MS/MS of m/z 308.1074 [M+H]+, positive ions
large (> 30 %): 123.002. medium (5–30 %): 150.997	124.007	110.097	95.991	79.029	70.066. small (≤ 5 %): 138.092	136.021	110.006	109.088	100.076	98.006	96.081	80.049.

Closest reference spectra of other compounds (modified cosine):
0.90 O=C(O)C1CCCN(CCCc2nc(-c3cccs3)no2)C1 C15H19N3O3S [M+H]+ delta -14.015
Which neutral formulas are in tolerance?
C9H12F3N7O2 (-1.1 ppm), C11H16ClF2N5O (-3.3 ppm), C14H17N3O3S (+3.5 ppm), C10H17N3O8 (-4.7 ppm); 49 CHNOPSFCl formulas within 10 ppm
What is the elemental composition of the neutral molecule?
C14H17N3O3S
What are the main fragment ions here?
150.997 C6H3N2OS+, 138.092 C8H12NO+, 123.002 C5H3N2S+, 110.097 C7H12N+, 80.049 C5H6N+, 79.029 C4H3N2+, 70.066 C4H8N+
Diagnostic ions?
70.066 = pyrrolinium (proline/pyrrolidine immonium)
SMILES:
C(CCN1CCCC1C(=O)O)c1nc(-c2cccs2)no1
Which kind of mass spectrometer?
Bruker timsTOF Pro 2
Which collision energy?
60 eV
Collision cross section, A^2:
165.1
